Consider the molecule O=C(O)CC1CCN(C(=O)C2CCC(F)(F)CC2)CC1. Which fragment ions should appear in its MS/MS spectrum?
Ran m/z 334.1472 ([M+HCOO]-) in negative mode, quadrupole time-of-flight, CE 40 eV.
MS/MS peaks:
dominant: [204.139 [C13H18NO-] / 224.146 [C13H19FNO-] / 288.142 [C14H20F2NO3-]]
intermediate: [120.057 [C8H8O-] / 124.078 / 142.086 [C7H12NO2-] / 196.115 / 244.153 [C13H20F2NO-]]
